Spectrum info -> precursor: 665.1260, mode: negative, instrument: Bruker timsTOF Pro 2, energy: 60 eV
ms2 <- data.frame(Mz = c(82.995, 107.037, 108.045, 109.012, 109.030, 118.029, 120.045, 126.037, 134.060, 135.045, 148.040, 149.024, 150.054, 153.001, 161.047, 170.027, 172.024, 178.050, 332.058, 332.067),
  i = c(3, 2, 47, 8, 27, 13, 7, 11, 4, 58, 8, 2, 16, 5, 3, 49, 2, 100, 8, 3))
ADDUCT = [2M-H]-
FORMULA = C16H15NO5S
PRECURSOR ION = C32H29N2O10S2-
SMILES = O=C(O)CC(NC(=O)C1COc2ccccc2O1)c1cccs1
